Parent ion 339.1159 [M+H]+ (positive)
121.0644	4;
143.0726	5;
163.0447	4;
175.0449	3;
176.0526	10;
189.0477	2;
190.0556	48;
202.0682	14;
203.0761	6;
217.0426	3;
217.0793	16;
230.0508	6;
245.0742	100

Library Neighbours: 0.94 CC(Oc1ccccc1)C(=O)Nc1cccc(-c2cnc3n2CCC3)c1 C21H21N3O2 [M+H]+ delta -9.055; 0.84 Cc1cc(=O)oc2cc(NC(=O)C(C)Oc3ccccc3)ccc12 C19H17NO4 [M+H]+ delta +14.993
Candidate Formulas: C19H18N2O2S (-0.8 ppm), C10H18N4O9 (+3.7 ppm), C21H19ClO2 (+3.7 ppm); 40 CHNOPSFCl formulas within 5 ppm
Formula: C19H18N2O2S
Fragments: 245.0742 C13H13N2OS+; 230.0508 C12H10N2OS+; 217.0793 C12H13N2S+; 190.0556 C10H10N2S+; 176.0526 C10H10NS+
Groups: amide; benzene ring; thiazole
Name: N-[4-(2-methyl-1,3-thiazol-4-yl)phenyl]-2-phenoxypropanamide
Smiles: c1cccc(OC(C)C(=O)Nc2ccc(-c3csc(C)n3)cc2)c1
Instrument: Orbitrap ID-X
Collision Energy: NCE 60
